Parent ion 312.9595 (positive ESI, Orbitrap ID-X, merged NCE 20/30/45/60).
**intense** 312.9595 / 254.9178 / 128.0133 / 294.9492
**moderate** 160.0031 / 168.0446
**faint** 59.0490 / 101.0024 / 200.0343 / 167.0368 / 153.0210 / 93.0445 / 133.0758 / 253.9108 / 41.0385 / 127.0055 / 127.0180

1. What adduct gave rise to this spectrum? [M+H]+
2. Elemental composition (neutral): C8H10ClIN2O
3. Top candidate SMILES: CC(CO)Nc1cc(I)c(Cl)cn1
